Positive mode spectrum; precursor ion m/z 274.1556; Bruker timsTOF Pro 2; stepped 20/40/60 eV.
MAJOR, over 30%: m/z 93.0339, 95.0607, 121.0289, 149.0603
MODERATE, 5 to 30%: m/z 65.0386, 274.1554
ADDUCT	[M+H]+
FORMULA	C15H19N3O2
SMILES	CCOc1ccc(C(=O)N(C)Cc2nccn2C)cc1
